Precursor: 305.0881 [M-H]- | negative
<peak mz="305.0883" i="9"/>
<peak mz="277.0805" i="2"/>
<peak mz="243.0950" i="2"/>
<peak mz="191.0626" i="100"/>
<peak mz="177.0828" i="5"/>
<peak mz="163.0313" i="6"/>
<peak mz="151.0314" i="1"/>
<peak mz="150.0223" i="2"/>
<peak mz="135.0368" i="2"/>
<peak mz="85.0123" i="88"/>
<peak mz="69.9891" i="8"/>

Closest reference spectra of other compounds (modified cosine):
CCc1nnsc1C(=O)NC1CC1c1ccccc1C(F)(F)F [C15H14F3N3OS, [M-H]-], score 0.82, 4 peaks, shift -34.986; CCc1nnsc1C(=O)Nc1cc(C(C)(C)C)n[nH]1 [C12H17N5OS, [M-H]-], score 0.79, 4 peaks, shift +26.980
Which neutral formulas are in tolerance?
C12H18O9 (+1.0 ppm), C14H15FN4OS (+1.0 ppm), C9H15F5N4S (+5.3 ppm); 54 CHNOPSFCl formulas within 10 ppm
Formula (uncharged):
C14H15FN4OS
Determine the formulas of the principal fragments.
191.0626 C10H8FN2O-, 177.0828 C10H10FN2-, 163.0313 C8H4FN2O-
Which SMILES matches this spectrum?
CCc1nnsc1C(=O)Nc1ccc(F)cc1NC1CC1
MS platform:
Bruker timsTOF Pro 2
CE:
20 eV
Collision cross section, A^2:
170.2
